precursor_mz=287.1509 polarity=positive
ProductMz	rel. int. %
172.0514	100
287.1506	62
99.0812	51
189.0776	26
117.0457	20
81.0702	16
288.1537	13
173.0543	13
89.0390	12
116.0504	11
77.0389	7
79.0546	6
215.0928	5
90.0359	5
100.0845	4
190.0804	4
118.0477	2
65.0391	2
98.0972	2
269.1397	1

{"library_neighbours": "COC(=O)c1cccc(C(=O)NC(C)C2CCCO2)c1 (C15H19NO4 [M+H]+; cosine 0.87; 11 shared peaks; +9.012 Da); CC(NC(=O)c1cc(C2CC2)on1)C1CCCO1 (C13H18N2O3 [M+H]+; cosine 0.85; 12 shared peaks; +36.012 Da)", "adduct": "[M+H]+", "formula": "C15H18N4O2", "fragments": "189.0776 C9H9N4O+; 172.0514 C9H6N3O+; 99.0812 C6H11O+; 81.0702 C6H9+; 77.0389 C6H5+", "smiles": "CC(NC(=O)c1cnn(-c2ccccc2)n1)C1CCCO1", "name": "N-[1-(oxolan-2-yl)ethyl]-2-phenyl-2H-1,2,3-triazole-4-carboxamide", "instrument": "Bruker timsTOF Pro 2", "collision_energy": "20/40/60 eV combined", "ccs": "167.9"}
